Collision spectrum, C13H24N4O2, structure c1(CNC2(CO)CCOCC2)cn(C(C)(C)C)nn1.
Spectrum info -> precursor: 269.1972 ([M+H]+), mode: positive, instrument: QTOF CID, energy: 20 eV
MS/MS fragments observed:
269.1980: 69;
213.1354: 35;
155.1299: 82;
138.1032: 12;
110.0968: 24;
108.0811: 4;
99.0670: 100;
82.0407: 5
Collision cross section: 169.2
